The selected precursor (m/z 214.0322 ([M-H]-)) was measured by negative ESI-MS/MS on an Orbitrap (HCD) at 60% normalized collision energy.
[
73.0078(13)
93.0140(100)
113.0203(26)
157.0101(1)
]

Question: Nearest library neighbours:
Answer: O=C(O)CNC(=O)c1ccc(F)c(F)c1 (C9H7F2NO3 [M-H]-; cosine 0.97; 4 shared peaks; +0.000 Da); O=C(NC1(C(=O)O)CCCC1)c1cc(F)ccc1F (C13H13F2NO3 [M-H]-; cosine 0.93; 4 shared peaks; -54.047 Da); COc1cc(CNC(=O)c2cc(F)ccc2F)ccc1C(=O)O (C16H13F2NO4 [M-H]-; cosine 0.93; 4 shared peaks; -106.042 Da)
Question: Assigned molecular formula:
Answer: C9H7F2NO3
Question: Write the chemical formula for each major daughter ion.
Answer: 113.0203 C6H3F2-; 93.0140 C6H2F-; 73.0078 C6H-
Question: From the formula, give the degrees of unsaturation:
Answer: 6
Question: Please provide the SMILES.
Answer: O=C(O)CNC(=O)c1cc(F)cc(F)c1
